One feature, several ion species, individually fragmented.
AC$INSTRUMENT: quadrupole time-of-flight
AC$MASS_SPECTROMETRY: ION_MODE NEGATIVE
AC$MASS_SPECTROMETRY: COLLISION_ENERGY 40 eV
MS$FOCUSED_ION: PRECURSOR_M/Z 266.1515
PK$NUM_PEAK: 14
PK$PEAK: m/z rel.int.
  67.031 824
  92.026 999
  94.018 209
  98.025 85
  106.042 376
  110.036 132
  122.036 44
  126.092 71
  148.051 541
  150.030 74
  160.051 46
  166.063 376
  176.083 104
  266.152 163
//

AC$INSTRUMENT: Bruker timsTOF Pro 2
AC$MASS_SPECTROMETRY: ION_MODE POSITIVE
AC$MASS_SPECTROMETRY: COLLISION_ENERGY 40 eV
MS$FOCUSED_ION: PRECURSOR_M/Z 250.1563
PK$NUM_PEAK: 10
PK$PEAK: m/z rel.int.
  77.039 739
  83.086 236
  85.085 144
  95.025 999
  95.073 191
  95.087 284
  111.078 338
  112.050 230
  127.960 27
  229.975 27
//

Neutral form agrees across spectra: 267.1588 from 266.1515 as [M-H]-, 267.1596 from 250.1563 as [M+H-H2O]+.
{"formula": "C13H21N3O3", "fragments": "from the [M+H-H2O]+ precursor, 112.050 C4H6N3O+; 95.087 C7H11+; 95.025 C4H3N2O+; 83.086 C6H11+; 77.039 C6H5+", "smiles": "CCOC1CC(O)(CNC(=O)c2cn[nH]c2)C1(C)C", "name": "N-[(3-ethoxy-1-hydroxy-2,2-dimethylcyclobutyl)methyl]-1H-pyrazole-4-carboxamide"}
